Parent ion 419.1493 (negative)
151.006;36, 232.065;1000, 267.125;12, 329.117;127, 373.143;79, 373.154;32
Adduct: [M+HCOO]-
Formula: C19H23ClN4O2
Neutral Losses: CH2O2 (formic acid from the adduct) to 373.143
Smiles: N(c1ccc(Cl)c(C(=O)NCCC2CC(O)C2)c1)c1nc(C)cc(C)n1
Instrument: Bruker timsTOF Pro 2
Collision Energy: 40 eV
Ccs: 206.6
